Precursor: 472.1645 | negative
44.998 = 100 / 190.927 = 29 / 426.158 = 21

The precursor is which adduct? [M+HCOO]-
Formulas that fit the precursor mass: C23H26ClN3O3 (+0.1 ppm), C22H18FN9 (-1.5 ppm), C15H29F4NO6S (+2.6 ppm), C11H29ClF2N7O4P (-2.9 ppm); 73 CHNOPSFCl formulas within 5 ppm
Formula: C23H26ClN3O3
Exercise: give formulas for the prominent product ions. 426.158 C23H25ClN3O3-
Note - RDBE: 12
What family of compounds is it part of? Benzoxazines
Anyone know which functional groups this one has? amide; urea; benzene ring; piperidine; aryl chloride
Deduced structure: CC(NC(=O)C1CCN(C(=O)N2CCOc3ccc(Cl)cc32)CC1)c1ccccc1
Name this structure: 1-(6-CHLORO-3,4-DIHYDRO-2H-1,4-BENZOXAZINE-4-CARBONYL)-N-(1-PHENYLETHYL)PIPERIDINE-4-CARBOXAMIDE
Instrument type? Orbitrap ID-X
CE: NCE 15%
